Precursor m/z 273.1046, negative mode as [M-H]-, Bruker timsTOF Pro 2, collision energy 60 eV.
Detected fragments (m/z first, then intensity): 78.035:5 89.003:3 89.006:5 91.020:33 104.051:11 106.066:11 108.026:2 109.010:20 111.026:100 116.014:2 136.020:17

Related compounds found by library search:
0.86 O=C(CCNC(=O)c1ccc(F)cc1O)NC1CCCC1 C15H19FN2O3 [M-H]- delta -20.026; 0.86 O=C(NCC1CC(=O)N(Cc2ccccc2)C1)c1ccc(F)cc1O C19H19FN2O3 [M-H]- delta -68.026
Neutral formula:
C15H15FN2O2
Molecular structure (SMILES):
CC(CNC(=O)c1cc(F)ccc1O)c1ccncc1
